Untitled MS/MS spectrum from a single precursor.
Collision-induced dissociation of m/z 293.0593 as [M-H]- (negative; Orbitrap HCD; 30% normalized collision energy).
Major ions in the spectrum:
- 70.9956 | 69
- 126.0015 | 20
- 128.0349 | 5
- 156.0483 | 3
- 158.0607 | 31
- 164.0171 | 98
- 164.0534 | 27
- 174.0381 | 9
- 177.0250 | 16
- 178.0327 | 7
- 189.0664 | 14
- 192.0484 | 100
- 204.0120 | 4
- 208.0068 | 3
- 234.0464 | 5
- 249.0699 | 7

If [M-H]- is correct, the neutral compound is 293.0593 + 1.0073 = 294.0666 Da.
Candidates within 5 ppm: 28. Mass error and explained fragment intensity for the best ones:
C8H15ClN6O2S 0.0 ppm, 47%
C11H16F2N2OS2 -2.2 ppm, 83%
C13H14N2O4S -2.9 ppm, 100%
C7H13F3N2O7 -3.1 ppm, 59%
Only C13H14N2O4S explains m/z 249.0699, assigning it to C12H13N2O2S-; C11H16F2N2OS2 does not.
Top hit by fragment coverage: C13H14N2O4S [-2.9 ppm, RDBE 8]
Assign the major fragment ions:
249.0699 C12H13N2O2S-, loss of carbon dioxide (CO2)
234.0464 C11H10N2O2S-, loss of C2H3O2
208.0068 C9H6NO3S-, loss of C4H7NO
204.0120 C10H6NO2S-, loss of C3H7NO2
164.0171 C8H6NOS-, loss of C5H7NO3
128.0349 C5H6NO3-, loss of C8H7NOS
126.0015 C5H4NOS-, loss of C8H9NO3
These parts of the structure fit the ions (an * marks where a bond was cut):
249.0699 *C(C)N(C)C(=O)c1nc(-c2ccco2)sc1C
164.0171 *c1nc(-c2ccco2)sc1C
128.0349 *C(=O)N(C)C(C)C(=O)O
126.0015 *C(=O)c1nc(*)sc1C
All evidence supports C13H14N2O4S with the connectivity Cc1sc(-c2ccco2)nc1C(=O)N(C)C(C)C(=O)O.
